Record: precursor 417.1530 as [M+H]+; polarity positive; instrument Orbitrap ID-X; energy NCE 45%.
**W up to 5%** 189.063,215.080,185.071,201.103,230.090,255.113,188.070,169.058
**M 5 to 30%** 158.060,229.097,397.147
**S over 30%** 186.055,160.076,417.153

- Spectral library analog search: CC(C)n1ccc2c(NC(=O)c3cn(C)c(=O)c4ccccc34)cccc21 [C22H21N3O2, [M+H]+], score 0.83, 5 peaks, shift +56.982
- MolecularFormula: C21H19F3N4O2
- For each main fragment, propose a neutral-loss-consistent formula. 397.147 C21H19F2N4O2+, 229.097 C13H13N2O2+, 186.055 C11H8NO2+, 160.076 C10H10NO+, 158.060 C10H8NO+
- SMILES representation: COc1ccc2nccc(C(=O)N3CCN(c4ccc(C(F)(F)F)cn4)CC3)c2c1
